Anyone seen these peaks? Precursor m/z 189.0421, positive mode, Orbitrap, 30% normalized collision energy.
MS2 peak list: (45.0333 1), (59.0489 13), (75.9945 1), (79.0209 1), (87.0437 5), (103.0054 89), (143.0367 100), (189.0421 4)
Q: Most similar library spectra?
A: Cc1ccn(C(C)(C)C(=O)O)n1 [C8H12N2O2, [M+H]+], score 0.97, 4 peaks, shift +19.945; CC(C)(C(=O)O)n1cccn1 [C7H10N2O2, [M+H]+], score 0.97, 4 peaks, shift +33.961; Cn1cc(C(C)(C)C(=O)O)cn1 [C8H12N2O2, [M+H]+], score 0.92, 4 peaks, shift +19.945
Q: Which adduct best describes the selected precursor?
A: [M+H]+
Q: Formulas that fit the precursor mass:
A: C6H9N2O3P (-1.4 ppm), C5H5FN4O3 (+1.4 ppm), C7H9ClN2O2 (-2.3 ppm)
Q: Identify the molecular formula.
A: C7H9ClN2O2
Q: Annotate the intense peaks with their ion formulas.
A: 143.0367 C6H8ClN2+, 103.0054 C3H4ClN2+, 59.0489 C3H7O+
Q: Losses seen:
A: CH2O2 (formic acid (or H2O + CO)) to 143.0367
Q: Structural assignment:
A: CC(C)(C(=O)O)n1cc(Cl)cn1
